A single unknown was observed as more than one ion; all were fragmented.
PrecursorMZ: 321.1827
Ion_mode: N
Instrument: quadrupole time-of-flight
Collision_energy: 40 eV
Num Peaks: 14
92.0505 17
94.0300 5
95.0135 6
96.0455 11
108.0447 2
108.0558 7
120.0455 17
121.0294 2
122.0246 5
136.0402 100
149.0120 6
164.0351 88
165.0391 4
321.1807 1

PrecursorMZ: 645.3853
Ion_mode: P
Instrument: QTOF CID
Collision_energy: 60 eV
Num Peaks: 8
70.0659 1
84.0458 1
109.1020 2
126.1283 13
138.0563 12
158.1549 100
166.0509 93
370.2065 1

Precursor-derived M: 322.1900 from 321.1827 as [M-H]-, 322.1890 from 645.3853 as [2M+H]+.
Deduce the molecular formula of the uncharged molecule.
C17H26N2O4
What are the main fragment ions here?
from the [2M+H]+ precursor, 166.0509 C8H8NO3+; 158.1549 C9H20NO+; 138.0563 C7H8NO2+; 126.1283 C8H16N+
Putative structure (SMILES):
COCCC1CCCCN(C(=O)Cn2c(C)cc(O)cc2=O)C1
